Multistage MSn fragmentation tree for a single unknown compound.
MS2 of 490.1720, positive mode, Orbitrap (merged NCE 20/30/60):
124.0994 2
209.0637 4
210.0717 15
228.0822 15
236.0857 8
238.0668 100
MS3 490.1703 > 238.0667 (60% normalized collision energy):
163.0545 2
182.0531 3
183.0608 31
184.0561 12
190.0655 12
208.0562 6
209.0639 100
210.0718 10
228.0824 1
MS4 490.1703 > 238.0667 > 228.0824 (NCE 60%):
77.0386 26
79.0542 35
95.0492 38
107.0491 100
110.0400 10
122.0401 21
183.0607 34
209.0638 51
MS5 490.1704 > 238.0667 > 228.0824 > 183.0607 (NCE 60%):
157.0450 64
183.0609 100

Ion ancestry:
C26H25FN5O2S+ -(C11H16N4OS)-> C15H9FNO+
Question: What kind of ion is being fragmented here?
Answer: [M+H]+
Question: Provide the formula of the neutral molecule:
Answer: C26H24FN5O2S
Question: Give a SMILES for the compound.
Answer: O=C(c1ccc2c(ccn2-c2ccc(F)cc2)c1)N1CC(N2CCN(C(=O)c3nccs3)CC2)C1
